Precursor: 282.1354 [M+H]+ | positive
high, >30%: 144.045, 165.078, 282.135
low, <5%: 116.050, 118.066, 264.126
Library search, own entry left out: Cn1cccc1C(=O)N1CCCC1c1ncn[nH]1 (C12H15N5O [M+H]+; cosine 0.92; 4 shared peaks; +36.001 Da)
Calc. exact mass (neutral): 281.1277
Possible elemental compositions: C15H15N5O (+1.6 ppm), C7H16F5N5O (+2.2 ppm), C14H19NO5 (+6.4 ppm), C9H20ClN5O3 (+9.4 ppm); 17 CHNOPSFCl formulas within 10 ppm
Q: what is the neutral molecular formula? C15H15N5O
Can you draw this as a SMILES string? O=C(Nc1nnc2n1CCCC2)c1cc2ccccn2c1
Instrument: Bruker timsTOF Pro 2
Collision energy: 20 eV
Collision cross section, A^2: 166.9
